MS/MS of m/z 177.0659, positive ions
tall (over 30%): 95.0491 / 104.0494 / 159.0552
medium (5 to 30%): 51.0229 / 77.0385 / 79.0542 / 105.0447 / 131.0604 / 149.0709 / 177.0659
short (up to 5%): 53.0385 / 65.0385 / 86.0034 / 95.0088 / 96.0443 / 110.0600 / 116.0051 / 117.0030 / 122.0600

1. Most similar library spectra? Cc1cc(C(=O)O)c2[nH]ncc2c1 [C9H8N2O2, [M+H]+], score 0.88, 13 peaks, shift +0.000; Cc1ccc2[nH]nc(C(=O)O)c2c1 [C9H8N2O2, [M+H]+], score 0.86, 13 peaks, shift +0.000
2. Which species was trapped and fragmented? [M+H]+
3. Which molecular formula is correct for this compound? C9H8N2O2
4. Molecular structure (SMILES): Cc1ccn2cnc(C(=O)O)c2c1
5. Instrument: Orbitrap ID-X, MSn scans merged into one pseudo-MS2
6. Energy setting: stepped or merged NCE 15/20/40/45/60
